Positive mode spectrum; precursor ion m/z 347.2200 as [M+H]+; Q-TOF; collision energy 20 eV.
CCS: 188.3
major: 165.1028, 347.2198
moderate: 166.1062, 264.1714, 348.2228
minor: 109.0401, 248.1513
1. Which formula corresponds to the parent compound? C17H26N6O2
2. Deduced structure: COC1CC(c2nncn2C)N(C(=O)c2cnn(CC(C)C)c2C)C1
